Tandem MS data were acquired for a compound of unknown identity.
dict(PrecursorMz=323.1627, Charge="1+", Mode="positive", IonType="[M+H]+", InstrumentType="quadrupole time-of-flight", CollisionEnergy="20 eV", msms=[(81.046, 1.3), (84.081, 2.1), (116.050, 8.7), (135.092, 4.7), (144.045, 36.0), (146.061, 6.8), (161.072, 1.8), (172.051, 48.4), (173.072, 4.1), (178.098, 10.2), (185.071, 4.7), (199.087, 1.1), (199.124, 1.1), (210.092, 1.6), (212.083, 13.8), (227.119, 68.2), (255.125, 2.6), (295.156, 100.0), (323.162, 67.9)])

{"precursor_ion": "C17H19N6O+", "diagnostic_ions": "84.081 = tetrahydropyridinium (piperidine type)", "formula": "C17H18N6O", "rdbe": "12", "groups": "amide; benzene ring; piperidine; pyrazole", "smiles": "C1CC(n2cccn2)CN(C(=O)c2ccccc2-n2ccnn2)C1"}
